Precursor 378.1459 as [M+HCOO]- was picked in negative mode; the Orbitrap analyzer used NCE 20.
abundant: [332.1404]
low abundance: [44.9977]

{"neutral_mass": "333.1477", "candidate_formulas": "C20H19N3O2 (-0.1 ppm), C12H20F5N3O2 (+0.4 ppm), C13H24F4NO2P (-1.1 ppm), C14H24ClF4NO (-1.7 ppm), C12H23N5O4S (+1.9 ppm); 22 CHNOPSFCl formulas within 5 ppm", "formula": "C20H19N3O2", "fragments": "332.1404 C20H18N3O2-", "smiles": "CC(C)c1nc2cc(NC(=O)Cc3c[nH]c4ccccc34)ccc2o1"}
